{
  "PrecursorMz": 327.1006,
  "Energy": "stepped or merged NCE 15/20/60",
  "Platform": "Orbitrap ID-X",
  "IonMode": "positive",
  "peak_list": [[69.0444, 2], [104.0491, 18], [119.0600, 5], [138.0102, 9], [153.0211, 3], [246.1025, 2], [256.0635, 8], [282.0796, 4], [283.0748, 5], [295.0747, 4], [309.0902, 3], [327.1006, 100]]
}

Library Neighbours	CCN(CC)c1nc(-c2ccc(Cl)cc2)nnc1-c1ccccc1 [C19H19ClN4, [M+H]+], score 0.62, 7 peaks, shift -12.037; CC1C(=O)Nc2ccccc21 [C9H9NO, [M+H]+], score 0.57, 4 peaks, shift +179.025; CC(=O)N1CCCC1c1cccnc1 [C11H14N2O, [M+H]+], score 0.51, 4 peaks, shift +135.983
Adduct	[M+H]+
Formula	C17H15ClN4O
Smiles	OCCNc1nc(-c2ccccc2)nnc1-c1ccc(Cl)cc1
